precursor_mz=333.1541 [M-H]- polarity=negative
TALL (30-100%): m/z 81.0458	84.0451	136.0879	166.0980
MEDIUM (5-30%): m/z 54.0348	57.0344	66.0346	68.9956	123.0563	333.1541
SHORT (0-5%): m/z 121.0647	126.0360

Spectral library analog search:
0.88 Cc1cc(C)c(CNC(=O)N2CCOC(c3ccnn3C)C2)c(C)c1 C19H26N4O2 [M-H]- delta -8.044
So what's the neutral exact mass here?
334.1617
Formulas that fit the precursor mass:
C19H24ClFN2 (+0.5 ppm), C14H21F3N4O2 (-0.9 ppm), C11H22F4N4O3 (-4.3 ppm), C9H24F2N6O3S (+4.5 ppm); 18 CHNOPSFCl formulas within 5 ppm
MolecularFormula:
C14H21F3N4O2
Structural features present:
urea; morpholine; pyrazole; trifluoromethyl
Best-matching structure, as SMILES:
C(=O)(NC(C(C)C)C(F)(F)F)N1CCOC(c2ccnn2C)C1
Instrument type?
Orbitrap ID-X, MSn scans merged into one pseudo-MS2
Collision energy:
stepped or merged NCE 20/30/40/60
